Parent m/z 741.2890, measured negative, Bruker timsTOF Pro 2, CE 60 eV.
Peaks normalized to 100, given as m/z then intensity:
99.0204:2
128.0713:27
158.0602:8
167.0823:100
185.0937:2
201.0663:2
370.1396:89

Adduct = [2M-H]-
Formula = C19H21N3O5
Fragments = 370.1396 C19H20N3O5-; 128.0713 C6H10NO2-
Smiles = O=C(O)C1CCCN(C(=O)Cn2c(=O)ccn(Cc3ccccc3)c2=O)C1
Name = 1-[2-(3-benzyl-2,6-dioxo-1,2,3,6-tetrahydropyrimidin-1-yl)acetyl]piperidine-3-carboxylic acid
